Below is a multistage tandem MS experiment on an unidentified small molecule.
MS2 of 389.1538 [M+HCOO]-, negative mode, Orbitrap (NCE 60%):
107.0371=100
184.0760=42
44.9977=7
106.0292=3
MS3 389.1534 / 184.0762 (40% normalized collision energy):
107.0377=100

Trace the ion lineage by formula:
C20H25N2O4S-, minus C8H15NO3S gives C12H10NO-
{"formula": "C19H24N2O2S", "smiles": "CC(C)OCCCNC(=S)Nc1ccc(Oc2ccccc2)cc1"}
